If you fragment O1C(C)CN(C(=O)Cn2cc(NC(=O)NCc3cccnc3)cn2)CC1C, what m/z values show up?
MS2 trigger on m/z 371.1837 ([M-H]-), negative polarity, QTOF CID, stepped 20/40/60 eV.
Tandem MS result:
[
    (81.033,143)
    (95.025,52)
    (105.045,230)
    (107.061,28)
    (122.036,280)
    (133.042,604)
    (140.044,44)
    (156.102,60)
    (237.131,46)
    (237.136,298)
    (237.141,130)
    (371.185,999)
]
Collision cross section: 190.6
